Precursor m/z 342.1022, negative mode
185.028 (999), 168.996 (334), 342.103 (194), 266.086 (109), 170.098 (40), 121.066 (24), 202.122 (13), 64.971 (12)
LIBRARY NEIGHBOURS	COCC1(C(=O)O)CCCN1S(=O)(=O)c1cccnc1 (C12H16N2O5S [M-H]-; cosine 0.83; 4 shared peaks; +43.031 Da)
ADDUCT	[M-H]-
NEUTRAL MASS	343.1090
FORMULA	C15H21NO6S
RDBE	6
SMILES	COCc1cccc(S(=O)(=O)N2CCCC2(COC)C(=O)O)c1
NAME	2-(methoxymethyl)-1-[3-(methoxymethyl)benzenesulfonyl]pyrrolidine-2-carboxylic acid
INSTRUMENT	Bruker timsTOF Pro 2
COLLISION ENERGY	20 eV
CCS	172.8
